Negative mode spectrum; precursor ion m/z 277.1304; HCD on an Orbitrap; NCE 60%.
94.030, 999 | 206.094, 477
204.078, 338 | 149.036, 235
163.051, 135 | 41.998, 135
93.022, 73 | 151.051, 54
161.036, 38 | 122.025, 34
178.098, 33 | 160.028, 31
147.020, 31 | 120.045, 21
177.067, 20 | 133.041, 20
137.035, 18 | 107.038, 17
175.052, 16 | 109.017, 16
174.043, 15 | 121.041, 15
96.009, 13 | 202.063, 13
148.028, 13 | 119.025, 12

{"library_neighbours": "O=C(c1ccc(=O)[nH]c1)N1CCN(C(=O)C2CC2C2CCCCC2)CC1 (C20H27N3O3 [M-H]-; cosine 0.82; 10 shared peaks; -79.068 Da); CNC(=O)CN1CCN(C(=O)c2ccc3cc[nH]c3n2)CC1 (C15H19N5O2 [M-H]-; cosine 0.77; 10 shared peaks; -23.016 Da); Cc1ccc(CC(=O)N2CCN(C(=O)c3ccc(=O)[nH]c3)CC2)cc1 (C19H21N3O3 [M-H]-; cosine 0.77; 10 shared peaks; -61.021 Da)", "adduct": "[M-H]-", "candidate_formulas": "C13H18N4O3 (-0.8 ppm), C8H19ClN8O (+2.3 ppm), C8H18F4N4O2 (+3.9 ppm); 7 CHNOPSFCl formulas within 5 ppm", "formula": "C13H18N4O3", "diagnostic_ions": "41.998 = cyanate", "smiles": "CCNC(=O)N1CCN(C(=O)c2cncc(O)c2)CC1"}
